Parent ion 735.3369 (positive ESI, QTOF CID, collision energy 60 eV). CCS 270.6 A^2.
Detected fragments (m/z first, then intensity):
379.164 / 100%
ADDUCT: [2M+Na]+
FORMULA: C20H24N2O4
RDBE: 10
